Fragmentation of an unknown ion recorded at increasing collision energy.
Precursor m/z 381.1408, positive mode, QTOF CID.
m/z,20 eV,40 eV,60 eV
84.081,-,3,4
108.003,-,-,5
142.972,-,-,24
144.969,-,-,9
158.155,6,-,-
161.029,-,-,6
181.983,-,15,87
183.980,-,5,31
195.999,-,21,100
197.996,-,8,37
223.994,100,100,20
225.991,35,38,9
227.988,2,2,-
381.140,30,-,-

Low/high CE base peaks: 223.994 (C10H7ClNOS+) / 195.999 (C9H7ClNS+).
{"adduct": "[M+H]+", "fragments": "223.994 C10H7ClNOS+; 195.999 C9H7ClNS+; 181.983 C8H5ClNS+", "formula": "C19H25ClN2O2S", "smiles": "CC(C)COC1CCN(C(=O)CCc2nc3cc(Cl)ccc3s2)CC1", "name": "3-(5-chloro-1,3-benzothiazol-2-yl)-1-[4-(2-methylpropoxy)piperidin-1-yl]propan-1-one"}
